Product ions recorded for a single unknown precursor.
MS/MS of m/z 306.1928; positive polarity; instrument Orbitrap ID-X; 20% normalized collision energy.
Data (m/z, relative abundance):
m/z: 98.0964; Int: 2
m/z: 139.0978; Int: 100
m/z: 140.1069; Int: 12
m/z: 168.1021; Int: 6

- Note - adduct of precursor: [M+H]+
- Anyone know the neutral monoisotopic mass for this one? 305.1852
- Assign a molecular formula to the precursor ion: C15H24N5O2+
- Which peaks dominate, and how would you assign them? 168.1021 C9H14NO2+, 140.1069 C8H14NO+, 139.0978 C6H11N4+
- Which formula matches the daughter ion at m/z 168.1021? C9H14NO2+
- Which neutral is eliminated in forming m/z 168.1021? C6H10N4
- Suggest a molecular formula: C15H23N5O2
- What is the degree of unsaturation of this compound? 7
- Functional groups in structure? amide, pyrrolidine
- Structure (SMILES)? CC(=O)NC1(C(=O)N2CCC(c3ncn[nH]3)C2)CCCCC1
